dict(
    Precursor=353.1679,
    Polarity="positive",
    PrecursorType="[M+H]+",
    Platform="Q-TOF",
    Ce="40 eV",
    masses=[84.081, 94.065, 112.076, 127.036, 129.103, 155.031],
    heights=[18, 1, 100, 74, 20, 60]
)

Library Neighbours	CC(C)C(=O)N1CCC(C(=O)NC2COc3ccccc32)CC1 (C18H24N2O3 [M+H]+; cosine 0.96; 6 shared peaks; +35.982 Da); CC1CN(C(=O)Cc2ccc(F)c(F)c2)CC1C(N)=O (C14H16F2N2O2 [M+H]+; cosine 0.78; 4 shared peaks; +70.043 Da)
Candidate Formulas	C18H22F2N2O3 (+2.2 ppm), C12H25ClN6O4 (-5.6 ppm), C13H20F4N6O (-8.1 ppm); 57 CHNOPSFCl formulas within 10 ppm
Formula	C18H22F2N2O3
Precursor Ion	C18H23F2N2O3+
Fragments	155.031 C8H5F2O+, 127.036 C7H5F2+, 112.076 C6H10NO+
Name	1-butanoyl-N-(4,6-difluoro-2,3-dihydro-1-benzofuran-3-yl)piperidine-4-carboxamide
Smiles	CCCC(=O)N1CCC(C(=O)NC2COc3cc(F)cc(F)c32)CC1
